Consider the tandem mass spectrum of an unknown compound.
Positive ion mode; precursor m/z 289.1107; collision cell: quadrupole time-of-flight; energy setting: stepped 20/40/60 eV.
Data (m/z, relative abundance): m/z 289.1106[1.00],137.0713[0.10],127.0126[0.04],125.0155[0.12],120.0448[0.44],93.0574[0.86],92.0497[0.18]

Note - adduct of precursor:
[M+H]+
Q: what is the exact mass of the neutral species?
288.1029
Best-matching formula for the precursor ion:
C16H18ClN2O+
Major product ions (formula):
137.0713 C7H9N2O+, 125.0155 C7H6Cl+, 120.0448 C7H6NO+, 93.0574 C6H7N+, 92.0497 C6H6N+
What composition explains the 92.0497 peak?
C6H6N+
The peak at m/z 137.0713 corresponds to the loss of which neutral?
C9H9Cl
Structurally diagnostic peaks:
125.0155 = chlorobenzyl
What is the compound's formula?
C16H17ClN2O
Calculate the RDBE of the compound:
9
Substructure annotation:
amide; benzene ring; pyridine; aryl chloride
Which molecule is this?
N-[1-(2-chlorophenyl)propan-2-yl]-2-(pyridin-3-yl)acetamide
Top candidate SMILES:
CC(Cc1ccccc1Cl)NC(=O)Cc1cccnc1
